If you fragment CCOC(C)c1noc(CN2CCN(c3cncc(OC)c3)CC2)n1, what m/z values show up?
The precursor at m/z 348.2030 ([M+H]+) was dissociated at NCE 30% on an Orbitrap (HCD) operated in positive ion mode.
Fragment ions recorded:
MAJOR, above 30% of base peak: m/z 206.1288
MODERATE, 5-30%: m/z 70.0650	163.0865	276.1458
MINOR, below 5%: m/z 45.0335	191.1053
